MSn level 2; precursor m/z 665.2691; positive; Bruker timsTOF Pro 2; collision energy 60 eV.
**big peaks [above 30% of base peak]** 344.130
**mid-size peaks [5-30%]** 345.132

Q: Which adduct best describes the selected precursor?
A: [2M+Na]+
Q: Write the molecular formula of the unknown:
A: C17H23NO3S
Q: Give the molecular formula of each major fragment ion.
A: 344.130 C17H23NNaO3S+
